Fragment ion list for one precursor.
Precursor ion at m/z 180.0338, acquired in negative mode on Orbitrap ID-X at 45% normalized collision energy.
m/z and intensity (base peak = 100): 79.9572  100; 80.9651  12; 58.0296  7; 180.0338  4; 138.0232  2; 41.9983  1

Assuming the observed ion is [M-H]-, M is 180.0338 + 1.0073 = 181.0411 Da.
Formula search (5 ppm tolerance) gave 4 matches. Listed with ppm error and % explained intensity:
C5H11NO4S +1.1 ppm, 100%
C4H9FN3O2P -3.1 ppm, 8%
C5H9ClFN3O -4.1 ppm, 7%
Annotation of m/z 79.9572 as O3S- requires C5H11NO4S; C4H9FN3O2P cannot supply it.
Fragment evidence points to C5H11NO4S; deviation +1.1 ppm, 1 rings plus double bonds.
MS2 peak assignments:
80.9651 HO3S-, loss of C5H9NO
79.9572 O3S-, loss of C5H10NO; SO3 radical anion
58.0296 C2H4NO-, loss of C3H6O3S
Verdict: Acamprosate, formula C5H11NO4S, SMILES C(CCNC(C)=O)S(=O)(=O)O.
Chemotaxonomic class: Organic sulfonic acids and derivatives / Organosulfonic acids and derivatives
